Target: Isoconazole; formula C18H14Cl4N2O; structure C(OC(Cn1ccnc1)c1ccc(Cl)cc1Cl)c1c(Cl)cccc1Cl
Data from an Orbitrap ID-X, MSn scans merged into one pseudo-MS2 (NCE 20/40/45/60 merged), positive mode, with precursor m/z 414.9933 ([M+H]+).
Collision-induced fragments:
+ (up to 5%): m/z 62.0150, 63.0228, 96.9839, 132.9606
++ (5 to 30%): m/z 69.0445, 72.9839, 89.0385, 98.9995, 122.9995, 124.0073, 414.9932
+++ (over 30%): m/z 158.9762
